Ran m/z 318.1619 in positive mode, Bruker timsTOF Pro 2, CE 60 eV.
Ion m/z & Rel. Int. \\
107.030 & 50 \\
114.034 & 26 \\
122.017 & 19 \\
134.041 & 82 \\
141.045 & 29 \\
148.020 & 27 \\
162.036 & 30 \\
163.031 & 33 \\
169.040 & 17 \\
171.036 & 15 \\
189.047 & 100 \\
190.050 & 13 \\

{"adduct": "[M+H]+", "formula": "C17H20FN3O2", "smiles": "CC1(C)CC(NC(=O)c2c(F)cccc2-n2cccn2)CCO1"}
